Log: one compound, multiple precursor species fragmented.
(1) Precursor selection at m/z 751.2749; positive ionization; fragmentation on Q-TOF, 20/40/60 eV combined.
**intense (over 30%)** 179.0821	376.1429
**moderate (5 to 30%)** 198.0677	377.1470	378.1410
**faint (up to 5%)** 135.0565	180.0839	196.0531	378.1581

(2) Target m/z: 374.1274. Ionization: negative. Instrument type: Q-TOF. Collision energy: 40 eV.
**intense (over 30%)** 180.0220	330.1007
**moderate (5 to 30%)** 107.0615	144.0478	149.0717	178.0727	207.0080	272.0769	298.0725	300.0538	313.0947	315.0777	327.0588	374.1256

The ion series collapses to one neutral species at 375.1338 from 751.2749 as [2M+H]+, 375.1347 from 374.1274 as [M-H]-.
FORMULA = C19H22ClN3O3
FRAGMENTS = from the [2M+H]+ precursor, 376.1429 C19H23ClN3O3+, 198.0677 C10H13ClNO+, 179.0821 C9H11N2O2+
SMILES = c12cc(Cl)c(OC)cc1CCN(C(=O)c1n[nH]c3c1CC(C)OC3C)C2
